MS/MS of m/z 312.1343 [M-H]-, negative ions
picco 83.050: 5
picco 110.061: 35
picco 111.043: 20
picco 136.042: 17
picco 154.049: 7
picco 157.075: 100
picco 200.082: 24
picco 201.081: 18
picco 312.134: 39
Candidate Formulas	C15H21F2N3S (-2.7 ppm), C17H19N3O3 (-3.4 ppm), C14H29Cl2NS (+5.7 ppm), C14H26ClF2NS (-8.6 ppm), C8H15F4N9 (+9.3 ppm); 34 CHNOPSFCl formulas within 10 ppm
Formula	C17H19N3O3
Precursor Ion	C17H18N3O3-
Smiles	Cn1nc(-c2ccccc2)cc1C(=O)NC1CCCC1C(=O)O
Instrument	Bruker timsTOF Pro 2
Collision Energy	40 eV
Ccs	193.0
